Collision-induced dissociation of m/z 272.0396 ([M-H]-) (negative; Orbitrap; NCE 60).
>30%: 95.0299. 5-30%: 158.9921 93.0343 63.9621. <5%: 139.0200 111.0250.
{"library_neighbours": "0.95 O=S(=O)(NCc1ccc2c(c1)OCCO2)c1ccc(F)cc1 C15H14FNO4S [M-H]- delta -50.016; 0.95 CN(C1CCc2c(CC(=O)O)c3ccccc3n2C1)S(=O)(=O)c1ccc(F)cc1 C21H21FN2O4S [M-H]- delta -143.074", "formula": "C11H12FNO4S", "precursor_ion": "C11H11FNO4S-", "rdbe": "6", "smiles": "O=C(O)C1CCCN1S(=O)(=O)c1ccc(F)cc1", "name": "1-[(4-fluorophenyl)sulfonyl]-2-pyrrolidinecarboxylic acid"}
